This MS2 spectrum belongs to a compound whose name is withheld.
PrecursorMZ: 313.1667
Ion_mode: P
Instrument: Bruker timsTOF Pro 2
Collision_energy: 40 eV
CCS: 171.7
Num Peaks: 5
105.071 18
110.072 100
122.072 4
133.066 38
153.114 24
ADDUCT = [M+H]+
FORMULA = C17H20N4O2
SMILES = CN(Cc1nnc2n1CCC2)C(=O)C1CCOc2ccccc21
